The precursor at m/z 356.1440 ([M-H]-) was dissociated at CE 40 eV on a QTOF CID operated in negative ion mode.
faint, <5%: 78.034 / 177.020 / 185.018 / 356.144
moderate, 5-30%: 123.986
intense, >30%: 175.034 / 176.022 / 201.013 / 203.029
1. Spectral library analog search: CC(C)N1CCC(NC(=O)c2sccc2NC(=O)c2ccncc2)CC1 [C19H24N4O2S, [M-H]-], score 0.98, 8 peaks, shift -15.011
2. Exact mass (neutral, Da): 357.1511
3. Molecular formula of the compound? C19H23N3O2S
4. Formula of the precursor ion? C19H22N3O2S-
5. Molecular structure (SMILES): CC1(C)CCC(NC(=O)c2sccc2NC(=O)c2ccncc2)CC1
